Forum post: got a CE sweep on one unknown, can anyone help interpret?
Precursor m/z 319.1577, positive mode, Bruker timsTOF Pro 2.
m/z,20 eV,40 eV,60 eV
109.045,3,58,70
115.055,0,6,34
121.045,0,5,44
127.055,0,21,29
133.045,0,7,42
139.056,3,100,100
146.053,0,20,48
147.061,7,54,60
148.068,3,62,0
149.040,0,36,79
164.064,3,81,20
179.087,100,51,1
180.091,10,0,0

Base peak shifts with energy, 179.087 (C11H12FO+) first, then 139.056 (C8H8FO+) at the top of the ramp.
Adduct	[M+H]+
Fragments	179.087 C11H12FO+, 149.040 C9H6FO+, 148.068 C10H9F+, 147.061 C10H8F+, 146.053 C10H7F+, 139.056 C8H8FO+, 133.045 C9H6F+, 127.055 C10H7+
Formula	C16H19FN4O2
Smiles	CCn1cc(C(=O)NC2CC(c3ccc(OC)c(F)c3)C2)nn1
